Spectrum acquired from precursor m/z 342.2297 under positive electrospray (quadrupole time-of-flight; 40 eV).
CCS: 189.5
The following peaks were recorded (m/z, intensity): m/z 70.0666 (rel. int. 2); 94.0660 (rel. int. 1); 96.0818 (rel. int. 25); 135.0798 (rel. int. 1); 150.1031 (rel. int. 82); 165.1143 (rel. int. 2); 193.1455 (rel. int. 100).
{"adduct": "[M+H]+", "formula": "C19H27N5O", "name": "N-(2,4-dimethylphenyl)-2-[4-(5-ethyl-1H-1,2,4-triazol-3-yl)piperidin-1-yl]acetamide", "smiles": "CCc1nc(C2CCN(CC(=O)Nc3ccc(C)cc3C)CC2)n[nH]1"}
